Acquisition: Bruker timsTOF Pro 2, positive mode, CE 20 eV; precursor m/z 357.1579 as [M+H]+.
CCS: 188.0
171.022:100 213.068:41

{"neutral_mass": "356.1503", "formula": "C17H25ClN2O4", "precursor_ion": "C17H26ClN2O4+", "fragments": "213.068 C11H14ClO2+, 171.022 C8H8ClO2+", "name": "(2R,3S)-4-[(3-chloro-5-methoxy-4-propoxyphenyl)methyl]-2-methylmorpholine-3-carboxamide", "smiles": "O(C)c1cc(CN2CCOC(C)C2C(N)=O)cc(Cl)c1OCCC"}
